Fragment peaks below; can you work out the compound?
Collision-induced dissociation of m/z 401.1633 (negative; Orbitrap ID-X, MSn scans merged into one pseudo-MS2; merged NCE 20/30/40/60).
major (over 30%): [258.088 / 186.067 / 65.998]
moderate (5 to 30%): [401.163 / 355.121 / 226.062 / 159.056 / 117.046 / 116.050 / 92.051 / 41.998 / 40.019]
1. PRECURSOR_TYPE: [M-H]-
2. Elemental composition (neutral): C23H22N4O3
3. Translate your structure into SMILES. c1ccccc1-n1nc(C(=O)OCC)c(NCCc2c[nH]c3ccccc23)cc1=O
